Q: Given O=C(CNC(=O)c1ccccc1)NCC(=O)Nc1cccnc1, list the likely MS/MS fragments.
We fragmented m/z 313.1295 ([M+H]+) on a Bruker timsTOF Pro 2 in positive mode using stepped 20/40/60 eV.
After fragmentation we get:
"mass/charge","Rel. Int.","ion"
"77.0387","43.0","C6H5+"
"95.0606","31.1","C5H7N2+"
"105.0339","100.0","C7H5O+"
"107.0606","12.2","C6H7N2+"
"134.0604","11.8","C8H8NO+"
"152.0824","54.7","C7H10N3O+"
"162.0559","24.1","C9H8NO2+"
"313.1296","17.2","C16H17N4O3+"
CCS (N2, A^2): 174.3
